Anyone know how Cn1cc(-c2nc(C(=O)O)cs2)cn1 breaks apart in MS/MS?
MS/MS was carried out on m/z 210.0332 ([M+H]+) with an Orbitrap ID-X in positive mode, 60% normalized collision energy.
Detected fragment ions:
strong (>30%): 120.056 56.979
medium (5-30%): 164.028 [C7H6N3S+] 132.056 84.974
weak (<5%): 137.017 42.034 93.045 210.033 [C8H8N3O2S+] 107.048
